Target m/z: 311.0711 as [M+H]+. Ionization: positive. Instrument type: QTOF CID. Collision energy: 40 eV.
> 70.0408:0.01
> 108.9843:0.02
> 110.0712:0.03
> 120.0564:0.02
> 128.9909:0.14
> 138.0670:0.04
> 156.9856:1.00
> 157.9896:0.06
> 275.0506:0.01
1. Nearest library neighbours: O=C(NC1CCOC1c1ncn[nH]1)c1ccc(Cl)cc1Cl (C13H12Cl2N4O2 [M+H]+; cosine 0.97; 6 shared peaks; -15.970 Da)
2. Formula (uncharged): C13H12ClFN4O2
3. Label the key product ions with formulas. 156.9856 C7H3ClFO+, 128.9909 C6H3ClF+, 110.0712 C5H8N3+
4. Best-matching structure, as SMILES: C1CC(NC(=O)c2cccc(Cl)c2F)C(c2ncn[nH]2)O1
